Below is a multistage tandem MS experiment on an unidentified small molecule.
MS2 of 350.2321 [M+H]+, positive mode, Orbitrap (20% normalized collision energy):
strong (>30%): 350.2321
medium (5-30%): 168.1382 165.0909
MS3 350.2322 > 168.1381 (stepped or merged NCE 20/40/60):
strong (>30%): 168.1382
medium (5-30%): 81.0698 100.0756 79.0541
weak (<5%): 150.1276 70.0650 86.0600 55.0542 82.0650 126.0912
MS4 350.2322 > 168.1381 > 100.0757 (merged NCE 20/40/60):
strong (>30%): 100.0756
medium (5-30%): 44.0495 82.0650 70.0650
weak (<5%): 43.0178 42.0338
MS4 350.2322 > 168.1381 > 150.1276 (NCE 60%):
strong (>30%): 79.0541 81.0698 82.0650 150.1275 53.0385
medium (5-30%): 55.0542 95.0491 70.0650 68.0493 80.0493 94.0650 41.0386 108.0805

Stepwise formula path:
C20H32NO4+ -(C10H14O3)-> C10H18NO+ -(C5H8)-> C5H10NO+
C20H32NO4+ -(C10H14O3)-> C10H18NO+ -(H2O)-> C10H16N+
Question: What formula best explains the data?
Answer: C20H31NO4
Question: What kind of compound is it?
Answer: Tyrosols and derivatives
Question: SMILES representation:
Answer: C1CCCC(OCCc2ccc(OC)c(OC)c2)C1N1CCC(O)C1
Question: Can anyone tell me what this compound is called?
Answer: Vernakalant
